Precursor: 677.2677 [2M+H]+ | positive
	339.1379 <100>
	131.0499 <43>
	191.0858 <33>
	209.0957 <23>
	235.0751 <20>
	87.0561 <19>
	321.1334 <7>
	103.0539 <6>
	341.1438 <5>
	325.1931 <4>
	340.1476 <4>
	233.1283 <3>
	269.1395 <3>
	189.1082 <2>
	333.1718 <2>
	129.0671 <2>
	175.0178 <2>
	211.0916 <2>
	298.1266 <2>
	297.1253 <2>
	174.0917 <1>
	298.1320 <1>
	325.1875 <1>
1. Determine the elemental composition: C16H22N2O4S
2. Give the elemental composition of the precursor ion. C32H45N4O8S2+
3. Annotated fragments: 209.0957 C7H17N2O3S+, 131.0499 C9H7O+, 103.0539 C8H7+, 87.0561 C3H7N2O+
4. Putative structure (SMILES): CC(C)S(=O)(=O)CC(=O)N1CCNC(=O)CC1c1ccccc1
5. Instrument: Bruker timsTOF Pro 2
6. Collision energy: 40 eV
7. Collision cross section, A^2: 238.5
